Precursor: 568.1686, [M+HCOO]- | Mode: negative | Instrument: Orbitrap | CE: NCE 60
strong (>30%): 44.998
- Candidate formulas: C15H29ClF3N9O4S (0.0 ppm), C28H27ClF5NO (+0.5 ppm), C16H35FN5O7PS2 (+0.8 ppm), C20H26ClN9O6 (+1.8 ppm), C18H28ClF6N7S (-3.0 ppm); 208 CHNOPSFCl formulas within 5 ppm
- Elemental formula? C28H27ClF5NO
- Index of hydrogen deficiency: 13
- Assign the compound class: Diphenylmethanes
- Any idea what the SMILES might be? OC1(c2ccc(Cl)c(C(F)(F)F)c2)CCN(CCCC(c2ccc(F)cc2)c2ccc(F)cc2)CC1
- Proposed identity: Penfluridol
